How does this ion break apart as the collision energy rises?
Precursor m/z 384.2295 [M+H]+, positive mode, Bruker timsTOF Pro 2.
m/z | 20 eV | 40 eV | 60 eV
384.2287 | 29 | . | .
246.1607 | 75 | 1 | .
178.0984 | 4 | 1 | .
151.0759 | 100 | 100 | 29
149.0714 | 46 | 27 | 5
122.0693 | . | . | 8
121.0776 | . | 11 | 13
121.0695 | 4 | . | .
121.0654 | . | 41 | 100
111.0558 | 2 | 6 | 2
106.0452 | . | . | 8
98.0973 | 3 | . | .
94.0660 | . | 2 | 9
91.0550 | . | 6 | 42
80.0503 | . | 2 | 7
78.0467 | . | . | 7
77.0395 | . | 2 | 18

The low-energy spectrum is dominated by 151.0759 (C9H11O2+), the high-energy spectrum by 121.0654 (C8H9O+).
Q: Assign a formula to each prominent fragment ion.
246.1607 C14H20N3O+; 151.0759 C9H11O2+; 149.0714 C8H9N2O+; 121.0776 C7H9N2+; 121.0654 C8H9O+; 91.0550 C7H7+; 77.0395 C6H5+
Which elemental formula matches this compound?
C22H29N3O3
Enter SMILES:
COc1ccc(CN(CC2CCC2)C(=O)C2CC2c2cnn(C)c2)c(OC)c1
